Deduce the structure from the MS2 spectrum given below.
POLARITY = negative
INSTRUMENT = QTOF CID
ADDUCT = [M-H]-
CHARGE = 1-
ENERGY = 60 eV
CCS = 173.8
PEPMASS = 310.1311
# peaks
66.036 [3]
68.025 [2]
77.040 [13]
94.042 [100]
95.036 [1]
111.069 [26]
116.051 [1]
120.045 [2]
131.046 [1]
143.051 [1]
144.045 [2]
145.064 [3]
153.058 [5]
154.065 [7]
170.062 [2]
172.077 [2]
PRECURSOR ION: C16H16N5O2-
FORMULA: C16H17N5O2
GROUPS: amide; benzene ring
SMILES: CC(NC(=O)CCc1ncc(-c2ccccc2)o1)c1nc[nH]n1
NAME: 3-(5-phenyl-1,3-oxazol-2-yl)-N-[1-(1H-1,2,4-triazol-3-yl)ethyl]propanamide
